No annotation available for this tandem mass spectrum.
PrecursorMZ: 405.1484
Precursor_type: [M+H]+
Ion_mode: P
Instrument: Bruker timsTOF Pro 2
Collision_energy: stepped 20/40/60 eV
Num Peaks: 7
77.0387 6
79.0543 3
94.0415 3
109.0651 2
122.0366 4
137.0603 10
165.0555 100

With [M+H]+ as the ion type, we get M = 405.1484 - 1.0073 = 404.1411.
159 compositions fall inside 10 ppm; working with C20H24N2O5S (+1.3 ppm; RDBE 10).
So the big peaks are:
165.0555 C9H9O3+, loss of C11H16N2O2S
137.0603 C8H9O2+, loss of C12H16N2O3S
122.0366 C7H6O2+, loss of C13H19N2O3S
94.0415 C6H6O+, loss of C14H19N2O4S
77.0387 C6H5+, loss of C14H20N2O5S; phenyl
These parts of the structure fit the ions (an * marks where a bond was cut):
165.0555 *C(=O)c1ccc(OC)c(OC)c1
137.0603 *c1ccc(OC)c(OC)c1
77.0387 *c1ccc(*)cc1
Identified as 1-(3,4-dimethoxybenzoyl)-4-(4-methylbenzenesulfonyl)piperazine (C20H24N2O5S); SMILES: COc1ccc(C(=O)N2CCN(S(=O)(=O)c3ccc(C)cc3)CC2)cc1OC
